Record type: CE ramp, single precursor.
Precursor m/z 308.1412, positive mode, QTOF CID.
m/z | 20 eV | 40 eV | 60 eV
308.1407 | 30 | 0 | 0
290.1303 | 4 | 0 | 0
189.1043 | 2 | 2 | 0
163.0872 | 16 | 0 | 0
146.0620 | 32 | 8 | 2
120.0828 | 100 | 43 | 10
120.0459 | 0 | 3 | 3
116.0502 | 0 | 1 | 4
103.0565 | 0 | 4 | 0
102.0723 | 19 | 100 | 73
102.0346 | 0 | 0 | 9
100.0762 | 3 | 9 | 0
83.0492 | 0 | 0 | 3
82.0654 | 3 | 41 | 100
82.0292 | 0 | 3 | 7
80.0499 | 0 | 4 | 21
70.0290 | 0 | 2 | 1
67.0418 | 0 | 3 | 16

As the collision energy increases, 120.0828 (C5H11FNO+) gives way to 82.0654 (C5H8N+) as the dominant ion.
{"adduct": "[M+H]+", "fragments": "163.0872 C9H11N2O+, 146.0620 C6H9FNO2+, 120.0828 C5H11FNO+, 102.0723 C5H9FN+, 82.0654 C5H8N+, 80.0499 C5H6N+, 67.0418 C4H5N+", "formula": "C15H18FN3O3", "smiles": "N#Cc1ccc(OCCNC(=O)N2CC(F)CC2CO)cc1"}
